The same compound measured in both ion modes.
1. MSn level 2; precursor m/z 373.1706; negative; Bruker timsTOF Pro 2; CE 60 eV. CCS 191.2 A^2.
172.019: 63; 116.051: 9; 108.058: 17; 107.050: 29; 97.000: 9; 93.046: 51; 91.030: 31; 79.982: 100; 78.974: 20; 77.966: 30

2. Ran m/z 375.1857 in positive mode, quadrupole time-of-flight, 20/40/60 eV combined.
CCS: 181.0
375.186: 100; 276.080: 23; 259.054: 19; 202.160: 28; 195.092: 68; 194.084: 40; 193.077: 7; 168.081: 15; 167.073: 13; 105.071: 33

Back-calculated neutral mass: 374.1779 from 373.1706 as [M-H]-; 374.1784 from 375.1857 as [M+H]+.
formula	C19H26N4O2S
fragments	from the [M+H]+ precursor, 276.080 C13H14N3O2S+; 202.160 C14H20N+; 195.092 C13H11N2+; 194.084 C13H10N2+; 105.071 C8H9+
smiles	c1cccc(CNc2ncccc2S(N)(=O)=O)c1CN1CCCCC1C
